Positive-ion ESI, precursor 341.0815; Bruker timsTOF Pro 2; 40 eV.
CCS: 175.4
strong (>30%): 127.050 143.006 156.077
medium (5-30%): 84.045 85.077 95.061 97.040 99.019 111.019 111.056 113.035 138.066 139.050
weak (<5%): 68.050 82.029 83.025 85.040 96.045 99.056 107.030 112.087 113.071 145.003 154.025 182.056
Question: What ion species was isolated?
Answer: [M+H]+
Question: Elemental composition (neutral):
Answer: C14H14ClFN4O3
Question: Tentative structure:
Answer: O=C1NC(=O)C2(CCN(C(=O)NCc3c(F)cccc3Cl)C2)N1
